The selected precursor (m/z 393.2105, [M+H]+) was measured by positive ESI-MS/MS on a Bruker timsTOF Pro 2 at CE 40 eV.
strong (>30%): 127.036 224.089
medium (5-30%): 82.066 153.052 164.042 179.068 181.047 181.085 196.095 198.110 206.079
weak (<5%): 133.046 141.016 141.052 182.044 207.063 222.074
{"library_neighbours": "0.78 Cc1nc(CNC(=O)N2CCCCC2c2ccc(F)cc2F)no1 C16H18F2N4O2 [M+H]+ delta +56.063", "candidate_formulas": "C20H26F2N4O2 (+2.1 ppm), C10H24F4N10O2 (+3.2 ppm), C16H33N4O3PS (+5.4 ppm), C21H38Cl2S (-10.0 ppm); 76 CHNOPSFCl formulas within 10 ppm", "formula": "C20H26F2N4O2", "groups": "urea; benzene ring; piperidine; aryl fluoride", "smiles": "CC(NC(=O)N1CCCC(c2ccc(F)c(F)c2)C1)c1nc(C(C)(C)C)no1"}
